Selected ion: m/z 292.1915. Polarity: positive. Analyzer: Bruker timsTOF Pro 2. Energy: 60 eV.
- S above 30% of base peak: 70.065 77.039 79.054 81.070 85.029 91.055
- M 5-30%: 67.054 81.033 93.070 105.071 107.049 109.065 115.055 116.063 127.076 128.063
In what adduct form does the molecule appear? [M+H]+
What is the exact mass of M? 291.1834
State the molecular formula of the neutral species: C17H25NO3
Telltale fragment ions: 70.065 = pyrrolinium (proline/pyrrolidine immonium)
What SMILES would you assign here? C1COC(CCC(=O)N2CCCC2c2ccc(CC)o2)C1
